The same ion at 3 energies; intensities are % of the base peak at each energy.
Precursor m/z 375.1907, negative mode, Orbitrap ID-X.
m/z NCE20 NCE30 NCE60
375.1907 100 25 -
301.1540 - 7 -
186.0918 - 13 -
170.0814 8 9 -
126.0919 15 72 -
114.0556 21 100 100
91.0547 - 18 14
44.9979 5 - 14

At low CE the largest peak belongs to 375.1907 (C20H27N2O5-); by high CE, 114.0556 (C5H8NO2-) is largest.
1. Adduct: [M-H]-
2. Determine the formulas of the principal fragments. 186.0918 C12H12NO-; 126.0919 C7H12NO-; 114.0556 C5H8NO2-; 91.0547 C7H7-; 44.9979 CHO2-
3. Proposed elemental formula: C20H28N2O5
4. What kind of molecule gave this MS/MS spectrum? Amino acids, peptides, and analogues
5. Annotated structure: CCOC(=O)C(CCc1ccccc1)NC(C)C(=O)N1CCCC1C(=O)O
6. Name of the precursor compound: enalapril
